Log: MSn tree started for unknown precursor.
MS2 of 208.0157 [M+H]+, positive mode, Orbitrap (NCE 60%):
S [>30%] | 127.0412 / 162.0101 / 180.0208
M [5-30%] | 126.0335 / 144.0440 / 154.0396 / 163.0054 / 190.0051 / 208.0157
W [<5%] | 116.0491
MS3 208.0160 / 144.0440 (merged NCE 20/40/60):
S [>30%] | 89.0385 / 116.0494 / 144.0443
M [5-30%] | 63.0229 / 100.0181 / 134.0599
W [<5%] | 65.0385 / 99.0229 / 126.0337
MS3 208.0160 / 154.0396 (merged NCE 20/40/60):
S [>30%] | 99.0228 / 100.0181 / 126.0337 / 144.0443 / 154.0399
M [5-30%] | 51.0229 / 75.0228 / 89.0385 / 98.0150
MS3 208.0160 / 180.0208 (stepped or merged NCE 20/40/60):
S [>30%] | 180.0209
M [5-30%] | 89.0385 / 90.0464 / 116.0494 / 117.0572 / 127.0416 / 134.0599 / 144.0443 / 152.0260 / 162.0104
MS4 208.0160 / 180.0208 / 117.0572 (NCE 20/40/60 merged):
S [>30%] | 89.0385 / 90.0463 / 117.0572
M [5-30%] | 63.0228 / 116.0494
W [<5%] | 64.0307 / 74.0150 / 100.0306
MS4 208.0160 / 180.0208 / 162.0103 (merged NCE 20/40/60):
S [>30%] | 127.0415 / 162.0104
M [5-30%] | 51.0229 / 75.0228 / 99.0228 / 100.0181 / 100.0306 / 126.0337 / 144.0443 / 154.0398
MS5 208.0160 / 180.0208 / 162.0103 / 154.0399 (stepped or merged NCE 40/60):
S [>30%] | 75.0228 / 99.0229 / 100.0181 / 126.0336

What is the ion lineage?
C10H7ClNO2+, minus CHClO gives C9H6NO+
C10H7ClNO2+, minus CO gives C9H7ClNO+, minus H2O gives C9H5ClN+
Which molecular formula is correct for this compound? C10H6ClNO2
Assigned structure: O=C(O)c1cc(Cl)cc2cccnc12
